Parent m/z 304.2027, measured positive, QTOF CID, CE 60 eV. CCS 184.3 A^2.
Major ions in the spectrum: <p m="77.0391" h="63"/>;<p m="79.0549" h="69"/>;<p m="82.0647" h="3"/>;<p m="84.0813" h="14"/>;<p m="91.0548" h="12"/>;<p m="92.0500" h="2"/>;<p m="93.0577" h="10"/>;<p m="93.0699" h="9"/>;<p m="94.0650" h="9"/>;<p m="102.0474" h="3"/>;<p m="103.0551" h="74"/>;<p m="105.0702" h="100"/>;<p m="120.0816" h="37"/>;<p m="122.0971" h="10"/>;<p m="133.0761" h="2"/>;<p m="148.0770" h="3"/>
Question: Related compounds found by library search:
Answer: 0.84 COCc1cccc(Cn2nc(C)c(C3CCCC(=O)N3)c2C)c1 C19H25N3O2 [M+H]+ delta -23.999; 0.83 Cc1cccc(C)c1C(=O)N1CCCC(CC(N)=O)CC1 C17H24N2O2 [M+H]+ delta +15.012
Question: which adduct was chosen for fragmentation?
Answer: [M+H]+
Question: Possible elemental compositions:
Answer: C17H25N3O2 (+2.5 ppm), C15H30NO3P (-3.0 ppm), C16H30ClNO2 (-3.6 ppm), C12H25F4N3O (+6.8 ppm); 10 CHNOPSFCl formulas within 10 ppm
Question: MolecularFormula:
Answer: C17H25N3O2
Question: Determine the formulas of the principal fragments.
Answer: 122.0971 C8H12N+, 120.0816 C8H10N+, 105.0702 C8H9+, 103.0551 C8H7+, 91.0548 C7H7+, 84.0813 C5H10N+, 79.0549 C6H7+, 77.0391 C6H5+
Question: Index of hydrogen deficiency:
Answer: 7
Question: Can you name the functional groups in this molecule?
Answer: amide; tertiary amine; benzene ring
Question: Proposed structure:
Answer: C(NC(=O)C(=O)Nc1cccc(CC)c1)C(C1CC1)N(C)C
Question: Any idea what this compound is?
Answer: N-[2-cyclopropyl-2-(dimethylamino)ethyl]-N'-(3-ethylphenyl)ethanediamide
